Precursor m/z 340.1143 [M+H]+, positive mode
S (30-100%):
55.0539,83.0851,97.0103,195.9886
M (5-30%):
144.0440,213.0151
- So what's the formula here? C15H21N3O2S2
- Any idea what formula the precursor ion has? C15H22N3O2S2+
- Peak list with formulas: 213.0151 C8H9N2OS2+; 195.9886 C8H6NOS2+; 83.0851 C6H11+; 55.0539 C4H7+
- Identify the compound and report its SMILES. C1(C(=O)NC(=S)Nc2sc(C)c(C)c2C(N)=O)CCCCC1
- MS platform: Orbitrap ID-X
- Which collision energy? NCE 60%
